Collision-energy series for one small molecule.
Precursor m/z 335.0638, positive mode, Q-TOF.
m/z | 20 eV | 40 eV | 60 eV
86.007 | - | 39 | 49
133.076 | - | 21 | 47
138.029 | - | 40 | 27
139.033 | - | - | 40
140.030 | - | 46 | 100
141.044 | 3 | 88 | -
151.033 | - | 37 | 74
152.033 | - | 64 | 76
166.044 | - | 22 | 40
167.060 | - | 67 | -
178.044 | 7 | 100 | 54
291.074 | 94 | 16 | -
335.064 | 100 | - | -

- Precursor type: [M+H]+
- Formula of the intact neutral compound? C14H14N4O2S2
- Write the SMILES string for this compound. CN(c1nc(Cn2nc(-c3cccs3)oc2=O)cs1)C1CC1
